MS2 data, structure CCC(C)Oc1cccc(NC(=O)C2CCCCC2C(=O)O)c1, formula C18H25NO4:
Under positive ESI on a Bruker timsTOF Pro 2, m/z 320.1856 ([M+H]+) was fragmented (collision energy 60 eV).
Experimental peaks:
minor [<5%]: 82.0665 [C5H8N+], 190.1235 [C12H16NO+], 109.0658 [C7H9O+]. moderate [5-30%]: 136.0400 [C7H6NO2+], 80.0506 [C5H6N+], 81.0344 [C5H5O+], 92.0502 [C6H6N+], 122.0609 [C7H8NO+], 77.0400 [C6H5+]. major [>30%]: 93.0346 [C6H5O+], 110.0611 [C6H8NO+], 108.0454 [C6H6NO+], 81.0712 [C6H9+], 79.0555 [C6H7+].
